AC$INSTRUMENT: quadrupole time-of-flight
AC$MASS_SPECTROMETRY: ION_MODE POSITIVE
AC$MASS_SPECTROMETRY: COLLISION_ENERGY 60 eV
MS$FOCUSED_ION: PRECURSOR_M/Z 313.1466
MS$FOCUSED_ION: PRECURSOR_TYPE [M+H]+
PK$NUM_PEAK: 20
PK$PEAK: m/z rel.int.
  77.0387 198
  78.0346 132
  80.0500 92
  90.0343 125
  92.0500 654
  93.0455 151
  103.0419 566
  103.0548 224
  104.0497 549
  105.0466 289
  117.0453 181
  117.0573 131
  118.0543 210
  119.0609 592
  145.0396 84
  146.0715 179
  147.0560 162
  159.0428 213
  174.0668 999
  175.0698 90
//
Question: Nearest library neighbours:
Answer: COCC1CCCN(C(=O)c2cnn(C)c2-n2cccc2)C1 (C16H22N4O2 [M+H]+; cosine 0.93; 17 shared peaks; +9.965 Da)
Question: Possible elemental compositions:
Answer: C19H21ClN2 (0.0 ppm), C17H17FN4O (+2.2 ppm), C11H19F3N4O3 (-5.1 ppm), C20H16N4 (+5.9 ppm); 35 CHNOPSFCl formulas within 10 ppm
Question: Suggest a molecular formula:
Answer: C17H17FN4O
Question: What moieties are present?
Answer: amide, benzene ring, pyrazole, aryl fluoride
Question: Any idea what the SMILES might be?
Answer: Cn1ncc(C(=O)NCCc2ccccc2F)c1-n1cccc1
